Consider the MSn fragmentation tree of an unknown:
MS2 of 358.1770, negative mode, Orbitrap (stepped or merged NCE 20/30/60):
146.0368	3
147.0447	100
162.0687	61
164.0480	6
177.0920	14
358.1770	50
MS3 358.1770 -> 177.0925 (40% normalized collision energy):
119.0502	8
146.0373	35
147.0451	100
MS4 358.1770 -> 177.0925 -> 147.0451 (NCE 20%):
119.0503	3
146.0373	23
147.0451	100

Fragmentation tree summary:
C19H24N3O4- -(C8H11N3O2)-> C11H13O2- -(C2H6)-> C9H7O2-
Question: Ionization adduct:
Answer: [M-H]-
Question: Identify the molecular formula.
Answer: C19H25N3O4
Question: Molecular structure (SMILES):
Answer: COc1cc2c(cc1OC)C(CC(=O)O)N(Cc1cn(C)nc1C)CC2
